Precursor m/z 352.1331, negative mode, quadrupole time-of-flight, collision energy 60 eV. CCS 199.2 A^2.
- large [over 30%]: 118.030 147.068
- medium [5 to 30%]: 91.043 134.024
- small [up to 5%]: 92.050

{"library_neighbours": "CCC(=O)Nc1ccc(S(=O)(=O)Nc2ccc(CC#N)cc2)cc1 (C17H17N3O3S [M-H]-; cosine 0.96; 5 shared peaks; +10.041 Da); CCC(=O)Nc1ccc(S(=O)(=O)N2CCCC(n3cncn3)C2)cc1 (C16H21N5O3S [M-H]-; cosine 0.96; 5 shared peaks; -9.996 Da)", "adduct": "[M-H]-", "neutral_mass": "353.1409", "candidate_formulas": "C11H21ClF5N5 (-0.5 ppm), C16H23N3O4S (-1.6 ppm), C11H21ClFN7O3 (+7.2 ppm); 65 CHNOPSFCl formulas within 10 ppm", "formula": "C16H23N3O4S", "fragments": "118.030 C7H4NO-; 91.043 C6H5N-", "smiles": "CCC(=O)Nc1ccc(S(=O)(=O)N2CCN(C)C(=O)C2(C)C)cc1"}
